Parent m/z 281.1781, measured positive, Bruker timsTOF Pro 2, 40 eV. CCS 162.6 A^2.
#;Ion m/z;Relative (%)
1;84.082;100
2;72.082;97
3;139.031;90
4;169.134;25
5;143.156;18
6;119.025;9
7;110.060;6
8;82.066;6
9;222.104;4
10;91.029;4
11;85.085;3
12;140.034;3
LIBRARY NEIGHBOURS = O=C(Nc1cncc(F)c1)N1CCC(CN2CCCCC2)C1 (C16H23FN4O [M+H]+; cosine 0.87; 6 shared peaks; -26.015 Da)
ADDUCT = [M+H]+
FORMULA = C14H21FN4O
SMILES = CCN(C)CC1CCN(C(=O)Nc2ccncc2F)C1
